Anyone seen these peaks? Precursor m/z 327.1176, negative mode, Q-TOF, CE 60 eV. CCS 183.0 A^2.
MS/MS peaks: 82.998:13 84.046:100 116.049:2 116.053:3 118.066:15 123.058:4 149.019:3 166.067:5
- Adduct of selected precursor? [M-H]-
- Best-fit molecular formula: C18H20N2O2S
- Identify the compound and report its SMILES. C(Cc1ccccc1)(NC(=O)CNC(=O)C1CC1)c1cccs1
